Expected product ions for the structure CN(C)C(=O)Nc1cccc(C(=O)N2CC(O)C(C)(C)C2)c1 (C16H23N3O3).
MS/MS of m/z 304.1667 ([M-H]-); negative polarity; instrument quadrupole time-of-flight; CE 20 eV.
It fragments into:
# mz	Relative	assignment
146.0245	6	C8H4NO2-
187.0506	4	C10H7N2O2-
203.0462	48	C10H7N2O3-
241.0981	13	C14H13N2O2-
259.1090	33	C14H15N2O3-
304.1669	100	C16H22N3O3-
